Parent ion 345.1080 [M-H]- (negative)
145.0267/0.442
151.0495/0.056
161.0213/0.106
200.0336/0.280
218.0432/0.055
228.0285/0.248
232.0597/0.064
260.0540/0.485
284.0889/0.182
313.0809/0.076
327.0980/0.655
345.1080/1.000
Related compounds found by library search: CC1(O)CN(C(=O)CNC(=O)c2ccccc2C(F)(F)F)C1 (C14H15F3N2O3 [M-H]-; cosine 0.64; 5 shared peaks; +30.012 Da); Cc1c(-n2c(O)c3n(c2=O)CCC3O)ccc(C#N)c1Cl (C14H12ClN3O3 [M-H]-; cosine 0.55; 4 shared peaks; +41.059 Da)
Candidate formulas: C10H23N2O9P (+3.4 ppm), C15H17F3N2O4 (+3.6 ppm), C10H15F5N6O2 (-6.9 ppm); 86 CHNOPSFCl formulas within 10 ppm
Proposed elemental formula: C15H17F3N2O4
Fragment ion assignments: 327.0980 C15H14F3N2O3-; 260.0540 C11H9F3NO3-; 228.0285 C10H5F3NO2-; 200.0336 C9H5F3NO-; 145.0267 C7H4F3-
Losses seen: H2O (water) to 327.0980
What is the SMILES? COc1cc(C(F)(F)F)ccc1C(=O)N1CC(O)C(CC(N)=O)C1
Instrument: Bruker timsTOF Pro 2
Which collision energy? stepped 20/40/60 eV
Collision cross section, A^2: 182.8
